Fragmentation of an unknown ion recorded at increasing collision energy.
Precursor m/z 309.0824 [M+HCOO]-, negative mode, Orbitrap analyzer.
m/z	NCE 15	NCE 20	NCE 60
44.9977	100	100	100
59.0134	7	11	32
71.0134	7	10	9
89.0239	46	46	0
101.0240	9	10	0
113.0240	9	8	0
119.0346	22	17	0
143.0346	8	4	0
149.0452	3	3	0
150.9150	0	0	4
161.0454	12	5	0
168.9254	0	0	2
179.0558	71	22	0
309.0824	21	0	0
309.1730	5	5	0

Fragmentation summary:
179.0558 C6H11O6-, 161.0454 C6H9O5-, 119.0346 C4H7O4-, 101.0240 C4H5O3-, 89.0239 C3H5O3-, 59.0134 C2H3O2-, 44.9977 CHO2-
Which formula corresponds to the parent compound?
C10H16O8
Which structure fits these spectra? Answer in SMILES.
O=C1CC(OC2OC(CO)C(O)C(O)C2O)CO1
Compound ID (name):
Kinsenoside
Name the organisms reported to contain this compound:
Anoectochilus formosanus, Goodyera schlechtendaliana, among others
